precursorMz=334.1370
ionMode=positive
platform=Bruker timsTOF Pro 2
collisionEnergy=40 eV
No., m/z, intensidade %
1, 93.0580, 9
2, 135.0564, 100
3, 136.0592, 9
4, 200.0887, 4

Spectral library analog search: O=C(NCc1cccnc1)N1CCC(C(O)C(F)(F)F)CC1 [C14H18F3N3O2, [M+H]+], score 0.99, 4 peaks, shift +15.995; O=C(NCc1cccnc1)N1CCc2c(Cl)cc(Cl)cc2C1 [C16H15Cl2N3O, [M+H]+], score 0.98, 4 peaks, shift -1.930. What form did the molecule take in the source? [M+H]+. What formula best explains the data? C17H17F2N3O2. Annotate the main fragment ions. 200.0887 C10H12F2NO+. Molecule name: 2-(3,4-difluorophenyl)-N-[(pyridin-3-yl)methyl]morpholine-4-carboxamide. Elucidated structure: N1(C(=O)NCc2cccnc2)CCOC(c2ccc(F)c(F)c2)C1.
